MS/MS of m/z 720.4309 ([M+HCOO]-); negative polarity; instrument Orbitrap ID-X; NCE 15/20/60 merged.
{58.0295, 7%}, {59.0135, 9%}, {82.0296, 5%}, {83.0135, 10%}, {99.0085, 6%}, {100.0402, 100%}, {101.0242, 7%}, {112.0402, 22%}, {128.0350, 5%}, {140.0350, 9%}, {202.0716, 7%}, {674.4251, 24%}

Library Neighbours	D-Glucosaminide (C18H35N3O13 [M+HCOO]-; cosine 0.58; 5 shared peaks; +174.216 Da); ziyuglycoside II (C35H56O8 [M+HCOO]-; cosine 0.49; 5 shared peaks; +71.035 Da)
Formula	C38H61NO9
Class	Lipids and lipid-like molecules > Prenol lipids > Terpene glycosides
Smiles	CC(=O)NC1C(OC2CCC3(C)C(CCC4(C)C3CC=C3C5CC(C)(C)CCC5(C(=O)O)C(O)CC34C)C2(C)C)OC(CO)C(O)C1O
Reported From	Tetrapleura tetraptera
